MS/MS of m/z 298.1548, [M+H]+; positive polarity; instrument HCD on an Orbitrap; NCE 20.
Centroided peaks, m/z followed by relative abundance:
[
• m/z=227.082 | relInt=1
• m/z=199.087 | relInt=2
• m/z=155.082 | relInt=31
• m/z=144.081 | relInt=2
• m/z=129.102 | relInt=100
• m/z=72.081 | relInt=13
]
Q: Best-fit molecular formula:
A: C17H19N3O2
Q: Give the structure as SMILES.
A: c1c(NC(=O)NCC(=O)N2CCCC2)ccc2ccccc12
